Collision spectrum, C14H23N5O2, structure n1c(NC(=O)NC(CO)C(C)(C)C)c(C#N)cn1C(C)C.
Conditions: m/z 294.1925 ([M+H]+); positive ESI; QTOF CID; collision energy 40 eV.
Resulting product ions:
medium, 5-30%: 83.086, 100.112, 118.123, 151.098, 152.057, 177.078 | tall, >30%: 109.051, 135.031
CCS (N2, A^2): 174.7
